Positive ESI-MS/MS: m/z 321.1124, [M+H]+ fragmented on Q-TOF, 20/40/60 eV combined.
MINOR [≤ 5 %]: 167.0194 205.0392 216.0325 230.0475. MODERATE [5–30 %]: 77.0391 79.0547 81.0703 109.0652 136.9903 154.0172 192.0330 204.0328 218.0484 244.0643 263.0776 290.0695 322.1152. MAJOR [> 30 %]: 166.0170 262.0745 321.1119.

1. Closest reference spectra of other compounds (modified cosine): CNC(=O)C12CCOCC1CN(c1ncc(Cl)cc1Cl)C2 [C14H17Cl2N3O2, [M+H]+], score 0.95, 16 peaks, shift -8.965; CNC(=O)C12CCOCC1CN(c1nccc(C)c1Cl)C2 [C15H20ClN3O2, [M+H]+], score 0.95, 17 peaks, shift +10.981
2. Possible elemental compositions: C10H20ClF3N4S (+0.6 ppm), C13H22ClN2O3P (-1.7 ppm), C15H19F3O2S (-2.1 ppm), C15H17ClN4O2 (+3.5 ppm), C12H20F4O3S (-5.6 ppm); 69 CHNOPSFCl formulas within 10 ppm
3. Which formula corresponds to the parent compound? C15H17ClN4O2
4. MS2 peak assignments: 290.0695 C14H13ClN3O2+; 262.0745 C13H13ClN3O+; 218.0484 C11H9ClN3+; 204.0328 C10H7ClN3+; 166.0170 C7H5ClN3+; 136.9903 C6H2ClN2+; 81.0703 C6H9+; 79.0547 C6H7+
5. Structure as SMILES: c1cnc(N2CC3COCCC3(C(=O)NC)C2)c(Cl)c1C#N
